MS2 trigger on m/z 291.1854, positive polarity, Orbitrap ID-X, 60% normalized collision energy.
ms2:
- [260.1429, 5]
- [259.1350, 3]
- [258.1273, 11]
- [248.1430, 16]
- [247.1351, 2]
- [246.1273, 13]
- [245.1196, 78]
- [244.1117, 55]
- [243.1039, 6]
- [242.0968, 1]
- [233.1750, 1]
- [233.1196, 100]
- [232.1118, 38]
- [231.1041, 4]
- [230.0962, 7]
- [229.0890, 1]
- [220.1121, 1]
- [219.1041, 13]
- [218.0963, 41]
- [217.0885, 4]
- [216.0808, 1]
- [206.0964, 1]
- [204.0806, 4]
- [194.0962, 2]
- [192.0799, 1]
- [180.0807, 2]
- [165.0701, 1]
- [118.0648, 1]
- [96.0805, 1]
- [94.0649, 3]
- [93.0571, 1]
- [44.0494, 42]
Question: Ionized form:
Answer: [M+H]+
Question: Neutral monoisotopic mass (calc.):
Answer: 290.1783
Question: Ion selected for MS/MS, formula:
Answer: C20H23N2+
Question: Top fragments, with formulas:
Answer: 248.1430 C18H18N+, 245.1196 C18H15N+, 244.1117 C18H14N+, 233.1196 C17H15N+, 232.1118 C17H14N+, 219.1041 C16H13N+, 218.0963 C16H12N+, 44.0494 C2H6N+
Question: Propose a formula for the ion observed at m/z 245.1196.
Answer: C18H15N+
Question: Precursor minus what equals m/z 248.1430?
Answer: C2H5N
Question: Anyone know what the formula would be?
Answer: C20H22N2
Question: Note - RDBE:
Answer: 11
Question: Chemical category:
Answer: Benzocycloheptapyridines
Question: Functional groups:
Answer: tertiary amine; benzene ring; pyridine
Question: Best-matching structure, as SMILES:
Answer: CN1CCC(=C2c3ccccc3CCc3cccnc32)CC1
Question: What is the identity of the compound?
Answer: Azatadine
